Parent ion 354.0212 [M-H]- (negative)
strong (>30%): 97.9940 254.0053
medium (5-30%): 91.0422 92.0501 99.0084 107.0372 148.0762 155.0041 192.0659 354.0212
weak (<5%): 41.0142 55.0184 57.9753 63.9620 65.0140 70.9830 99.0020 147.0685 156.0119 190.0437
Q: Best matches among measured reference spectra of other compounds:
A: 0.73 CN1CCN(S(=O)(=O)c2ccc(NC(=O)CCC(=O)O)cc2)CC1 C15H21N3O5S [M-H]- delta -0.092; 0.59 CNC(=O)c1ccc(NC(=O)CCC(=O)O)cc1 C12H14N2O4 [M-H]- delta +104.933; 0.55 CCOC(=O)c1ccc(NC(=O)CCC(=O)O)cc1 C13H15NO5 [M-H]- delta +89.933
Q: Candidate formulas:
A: C11H4F3N7O4 (+2.2 ppm), C13H13N3O5S2 (-3.3 ppm), C10H15Cl2F4N3S (-4.3 ppm), C13H5N7O6 (-4.7 ppm); 64 CHNOPSFCl formulas within 5 ppm
Q: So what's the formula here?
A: C13H13N3O5S2
Q: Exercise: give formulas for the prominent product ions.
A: 254.0053 C9H8N3O2S2-, 97.9940 C3H2N2S-, 92.0501 C6H6N-
Q: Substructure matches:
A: carboxylic acid; amide; sulfonamide; benzene ring; thiazole
Q: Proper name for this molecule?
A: succinylsulfathiazole
Q: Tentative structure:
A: O=C(O)CCC(=O)Nc1ccc(S(=O)(=O)Nc2nccs2)cc1
Q: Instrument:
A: Orbitrap ID-X
Q: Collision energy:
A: stepped or merged NCE 20/30/60
